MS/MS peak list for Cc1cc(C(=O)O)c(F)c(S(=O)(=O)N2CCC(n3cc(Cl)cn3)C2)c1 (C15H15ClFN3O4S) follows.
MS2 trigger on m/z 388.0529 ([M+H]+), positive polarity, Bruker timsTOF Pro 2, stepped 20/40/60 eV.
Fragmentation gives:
**high (> 30 %)** 97.0455 [C6H6F+]; 216.9973 [C8H6FO4S+]; 388.0534 [C15H16ClFN3O4S+]
**mid (5–30 %)** 77.0396; 103.0064 [C3H4ClN2+]; 105.0342; 125.0403 [C7H6FO+]; 153.0355 [C8H6FO2+]; 169.0303; 181.0415; 286.0551 [C12H13FNO4S+]; 370.0436 [C15H14ClFN3O3S+]
